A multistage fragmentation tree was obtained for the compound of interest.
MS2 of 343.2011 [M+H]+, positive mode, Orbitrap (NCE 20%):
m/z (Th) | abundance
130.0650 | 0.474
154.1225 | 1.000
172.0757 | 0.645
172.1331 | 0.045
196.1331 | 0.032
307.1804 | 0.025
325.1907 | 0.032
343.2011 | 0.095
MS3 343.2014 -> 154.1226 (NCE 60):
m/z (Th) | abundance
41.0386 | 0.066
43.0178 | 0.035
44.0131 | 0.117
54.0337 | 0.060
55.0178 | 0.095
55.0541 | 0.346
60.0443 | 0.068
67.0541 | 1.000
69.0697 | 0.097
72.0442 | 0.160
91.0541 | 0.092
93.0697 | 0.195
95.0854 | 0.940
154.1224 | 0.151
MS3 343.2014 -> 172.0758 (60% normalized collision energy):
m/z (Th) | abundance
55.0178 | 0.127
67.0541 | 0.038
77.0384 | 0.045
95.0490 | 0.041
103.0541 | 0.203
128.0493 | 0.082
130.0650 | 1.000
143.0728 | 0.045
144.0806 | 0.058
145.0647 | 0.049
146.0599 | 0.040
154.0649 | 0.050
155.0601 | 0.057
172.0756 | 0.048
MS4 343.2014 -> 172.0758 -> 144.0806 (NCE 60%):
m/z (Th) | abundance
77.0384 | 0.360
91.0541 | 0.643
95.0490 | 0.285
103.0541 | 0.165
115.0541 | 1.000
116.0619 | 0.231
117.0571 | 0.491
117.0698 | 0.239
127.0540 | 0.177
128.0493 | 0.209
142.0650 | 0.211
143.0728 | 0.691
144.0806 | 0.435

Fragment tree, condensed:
C20H27N2O3+ -(C11H11NO2)-> C9H16NO+
C20H27N2O3+ -(C9H17NO2)-> C11H10NO+ -(CO)-> C10H10N+
Determine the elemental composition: C20H26N2O3. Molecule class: Carboxylic acids and derivatives / Amino acids, peptides, and analogues. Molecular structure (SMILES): O=C(O)CC1(CNC(=O)CCc2c[nH]c3ccccc23)CCCCC1.
